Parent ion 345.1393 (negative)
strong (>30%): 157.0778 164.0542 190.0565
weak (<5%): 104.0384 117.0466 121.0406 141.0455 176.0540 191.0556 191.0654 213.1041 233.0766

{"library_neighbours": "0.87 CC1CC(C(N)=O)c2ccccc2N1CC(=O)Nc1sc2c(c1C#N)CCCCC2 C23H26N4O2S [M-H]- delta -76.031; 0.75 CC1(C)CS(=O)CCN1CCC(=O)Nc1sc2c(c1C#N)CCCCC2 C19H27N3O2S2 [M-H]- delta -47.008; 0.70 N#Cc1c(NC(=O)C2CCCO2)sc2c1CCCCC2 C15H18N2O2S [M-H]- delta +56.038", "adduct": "[M-H]-", "neutral_mass": "346.1463", "candidate_formulas": "C17H22N4O2S (+0.7 ppm), C13H27FO7S (+1.2 ppm), C15H24FN2O4P (+2.3 ppm), C14H29ClFO4P (-3.0 ppm), C9H27ClN8S2 (-6.6 ppm); 68 CHNOPSFCl formulas within 10 ppm", "formula": "C17H22N4O2S", "precursor_ion": "C17H21N4O2S-", "fragments": "190.0565 C10H10N2S-; 164.0542 C9H10NS-", "name": "N-{3-cyano-4H,5H,6H,7H,8H-cyclohepta[b]thiophen-2-yl}-3-(3-oxopiperazin-1-yl)propanamide", "smiles": "N#Cc1c(NC(=O)CCN2CCNC(=O)C2)sc2c1CCCCC2", "instrument": "Bruker timsTOF Pro 2", "collision_energy": "60 eV", "ccs": "188.2"}
